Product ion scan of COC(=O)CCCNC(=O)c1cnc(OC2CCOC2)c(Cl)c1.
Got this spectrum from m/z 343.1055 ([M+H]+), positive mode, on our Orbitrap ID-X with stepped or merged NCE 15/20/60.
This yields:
41.0384 [2.3], 43.0540 [2.4], 59.0488 [2.2], 71.0489 [36.2], 72.9836 [4.0], 100.0755 [8.2], 101.0594 [7.0], 118.0861 [3.6], 146.0001 [8.4], 155.9844 [100.0], 226.0266 [68.5], 241.0375 [5.9], 273.0639 [46.1], 311.0795 [3.5], 343.1054 [26.9]
